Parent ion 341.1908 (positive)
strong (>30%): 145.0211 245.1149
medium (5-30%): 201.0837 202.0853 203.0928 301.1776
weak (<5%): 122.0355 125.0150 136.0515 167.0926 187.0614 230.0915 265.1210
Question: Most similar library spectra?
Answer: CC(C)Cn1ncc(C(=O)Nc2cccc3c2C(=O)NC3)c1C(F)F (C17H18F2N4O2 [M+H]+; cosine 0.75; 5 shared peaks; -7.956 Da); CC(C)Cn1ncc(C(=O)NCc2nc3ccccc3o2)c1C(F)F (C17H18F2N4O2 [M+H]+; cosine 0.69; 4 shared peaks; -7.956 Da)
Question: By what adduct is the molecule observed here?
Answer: [M+H]+
Question: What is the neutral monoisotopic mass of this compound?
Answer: 340.1823
Question: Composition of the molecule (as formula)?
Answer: C15H22F2N6O
Question: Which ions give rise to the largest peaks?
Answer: 301.1776 C15H21N6O+, 245.1149 C11H13N6O+, 230.0915 C10H10N6O+, 201.0837 C9H11F2N2O+, 145.0211 C5H3F2N2O+
Question: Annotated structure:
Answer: CC(C)Cn1ncc(C(=O)Nc2nc(C(C)C)nn2C)c1C(F)F
Question: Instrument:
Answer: Bruker timsTOF Pro 2
Question: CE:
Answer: 40 eV
Question: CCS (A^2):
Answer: 180.8
